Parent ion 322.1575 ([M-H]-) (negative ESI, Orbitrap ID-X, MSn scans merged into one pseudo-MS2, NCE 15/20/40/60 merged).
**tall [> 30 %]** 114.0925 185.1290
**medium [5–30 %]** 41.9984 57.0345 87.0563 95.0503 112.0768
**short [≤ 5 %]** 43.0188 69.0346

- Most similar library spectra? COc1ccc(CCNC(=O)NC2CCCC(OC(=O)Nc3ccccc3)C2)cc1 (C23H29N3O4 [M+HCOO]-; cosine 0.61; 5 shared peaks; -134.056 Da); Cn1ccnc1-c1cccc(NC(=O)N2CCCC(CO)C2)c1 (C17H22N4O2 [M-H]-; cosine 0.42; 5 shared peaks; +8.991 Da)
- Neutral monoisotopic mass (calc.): 323.1645
- Possible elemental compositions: C16H22FN3O3 (+0.8 ppm), C9H22FN9OS (-1.3 ppm), C11H22F5N3O2 (+4.8 ppm); 15 CHNOPSFCl formulas within 5 ppm
- From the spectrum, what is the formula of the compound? C16H22FN3O3
- Main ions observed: 185.1290 C9H17N2O2-; 114.0925 C6H12NO-; 112.0768 C6H10NO-
- Key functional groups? urea; carbamate; benzene ring; aryl fluoride
- Proposed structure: CCNC(=O)NC1CCCC(OC(=O)Nc2ccc(F)cc2)C1
